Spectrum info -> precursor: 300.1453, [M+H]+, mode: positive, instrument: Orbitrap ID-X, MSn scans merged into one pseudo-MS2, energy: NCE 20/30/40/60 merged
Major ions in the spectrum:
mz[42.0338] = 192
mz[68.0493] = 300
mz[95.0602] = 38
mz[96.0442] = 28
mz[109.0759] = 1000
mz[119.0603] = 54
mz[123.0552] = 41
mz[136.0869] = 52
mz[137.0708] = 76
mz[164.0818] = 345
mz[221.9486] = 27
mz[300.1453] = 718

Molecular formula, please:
C15H17N5O2
Inferred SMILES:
c1ccoc1-c1nn(C)cc1NC(=O)Cc1cn(C)nc1C
